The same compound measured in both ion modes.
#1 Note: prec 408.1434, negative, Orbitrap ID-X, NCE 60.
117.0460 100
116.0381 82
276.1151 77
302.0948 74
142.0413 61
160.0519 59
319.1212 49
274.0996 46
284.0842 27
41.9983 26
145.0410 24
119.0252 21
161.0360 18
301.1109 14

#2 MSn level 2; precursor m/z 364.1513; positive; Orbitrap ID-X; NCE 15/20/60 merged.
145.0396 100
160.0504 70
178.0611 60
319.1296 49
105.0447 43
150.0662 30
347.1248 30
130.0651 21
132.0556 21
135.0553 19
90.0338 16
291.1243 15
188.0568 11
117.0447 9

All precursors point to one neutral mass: 363.1452 from 408.1434 as [M+HCOO]-, 363.1440 from 364.1513 as [M+H]+.
Assigned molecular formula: C18H17N7O2. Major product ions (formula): from the [M+H]+ precursor, 347.1248 C18H15N6O2+; 319.1296 C17H15N6O+; 145.0396 C8H5N2O+; 130.0651 C9H8N+; 90.0338 C6H4N+. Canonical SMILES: NC(=O)C1Cc2ccccc2CN1C(=O)c1cccc(-n2nnnc2N)c1.
